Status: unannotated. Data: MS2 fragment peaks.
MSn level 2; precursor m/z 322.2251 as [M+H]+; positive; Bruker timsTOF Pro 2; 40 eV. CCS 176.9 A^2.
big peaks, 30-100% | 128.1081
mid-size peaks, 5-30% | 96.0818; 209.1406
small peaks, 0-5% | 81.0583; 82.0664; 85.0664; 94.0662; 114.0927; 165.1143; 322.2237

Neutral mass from [M+H]+: 322.2251 - 1.0073 = 321.2178 Da.
Filtering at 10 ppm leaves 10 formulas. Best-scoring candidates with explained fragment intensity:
C13H28FN5O3 +0.6 ppm, 100%
C14H32N3O3P -0.9 ppm, 97%
C16H27N5O2 +4.2 ppm, 100%
C13H31N5O2S -6.3 ppm, 84%
Coverage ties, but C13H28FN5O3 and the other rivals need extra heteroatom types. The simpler C16H27N5O2 is right (+4.2 ppm; RDBE 6).
Top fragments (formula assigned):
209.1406 C10H17N4O+, loss of C6H11NO
165.1143 C8H13N4+, loss of C8H15NO2
128.1081 C7H14NO+, loss of C9H14N4O
96.0818 C6H10N+, loss of C10H18N4O2
94.0662 C6H8N+, loss of C10H20N4O2
Which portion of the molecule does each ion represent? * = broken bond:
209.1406 *CN(C)c1ccnc(N2CCOCC2)n1
128.1081 *CC1CC(OC)CN1C
96.0818 *CC1CC(*)CN1C
94.0662 *CC1CC(*)CN1C
What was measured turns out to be COC1CC(CN(C)c2ccnc(N3CCOCC3)n2)N(C)C1, i.e. C16H27N5O2.
